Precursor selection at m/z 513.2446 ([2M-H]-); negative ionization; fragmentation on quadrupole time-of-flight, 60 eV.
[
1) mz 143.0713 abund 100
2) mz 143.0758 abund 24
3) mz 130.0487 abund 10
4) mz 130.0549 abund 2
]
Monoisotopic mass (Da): 257.1263. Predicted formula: C12H19NO5. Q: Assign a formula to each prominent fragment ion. 143.0758 C10H9N-; 143.0713 C7H11O3-. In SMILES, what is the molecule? O=C(O)C1COCCN1C(=O)CCC1CCCO1.
